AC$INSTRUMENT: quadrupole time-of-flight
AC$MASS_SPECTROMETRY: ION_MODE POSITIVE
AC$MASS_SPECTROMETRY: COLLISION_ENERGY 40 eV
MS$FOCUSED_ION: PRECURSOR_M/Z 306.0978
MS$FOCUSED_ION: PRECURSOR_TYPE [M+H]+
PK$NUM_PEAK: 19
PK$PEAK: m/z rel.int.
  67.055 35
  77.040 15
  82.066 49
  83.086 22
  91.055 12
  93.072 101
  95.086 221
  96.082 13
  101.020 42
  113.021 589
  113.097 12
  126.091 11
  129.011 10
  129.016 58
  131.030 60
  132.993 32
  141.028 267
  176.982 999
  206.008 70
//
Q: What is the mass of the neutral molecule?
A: 305.0897
Q: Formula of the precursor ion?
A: C13H18F2NO3S+
Q: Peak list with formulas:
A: 206.008 C7H6F2NO2S+; 176.982 C6H3F2O2S+; 113.021 C6H3F2+; 95.086 C7H11+; 82.066 C5H8N+
Q: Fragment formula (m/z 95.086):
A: C7H11+
Q: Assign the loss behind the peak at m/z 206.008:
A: C6H12O
Q: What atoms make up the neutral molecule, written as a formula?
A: C13H17F2NO3S
Q: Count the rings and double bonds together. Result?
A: 5
Q: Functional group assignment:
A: sulfonamide, benzene ring, aryl fluoride
Q: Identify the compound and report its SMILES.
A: CC1CC(CNS(=O)(=O)c2cc(F)ccc2F)CCO1
